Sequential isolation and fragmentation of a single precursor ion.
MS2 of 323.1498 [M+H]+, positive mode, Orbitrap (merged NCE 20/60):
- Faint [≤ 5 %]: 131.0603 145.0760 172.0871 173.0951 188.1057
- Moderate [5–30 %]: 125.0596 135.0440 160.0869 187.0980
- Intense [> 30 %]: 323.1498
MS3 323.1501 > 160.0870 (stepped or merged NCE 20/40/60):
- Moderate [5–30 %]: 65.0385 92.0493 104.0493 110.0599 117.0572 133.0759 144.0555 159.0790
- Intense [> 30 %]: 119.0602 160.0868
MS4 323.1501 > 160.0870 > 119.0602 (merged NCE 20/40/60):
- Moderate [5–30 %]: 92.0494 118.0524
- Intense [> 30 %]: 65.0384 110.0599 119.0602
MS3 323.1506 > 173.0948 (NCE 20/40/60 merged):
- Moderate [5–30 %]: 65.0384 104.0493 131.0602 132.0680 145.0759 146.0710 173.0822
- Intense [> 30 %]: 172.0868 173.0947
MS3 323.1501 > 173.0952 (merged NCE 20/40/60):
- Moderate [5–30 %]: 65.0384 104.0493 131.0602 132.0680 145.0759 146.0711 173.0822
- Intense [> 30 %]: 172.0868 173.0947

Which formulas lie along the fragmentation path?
C18H19N4O2+ -(C9H9NO2)-> C9H10N3+ -(C2H3N)-> C7H7N2+
C18H19N4O2+ -(C8H8NO2)-> C10H11N3+
{"formula": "C18H18N4O2", "smiles": "COc1cccc(C(=O)NCc2ccnc(-c3cnn(C)c3)c2)c1"}
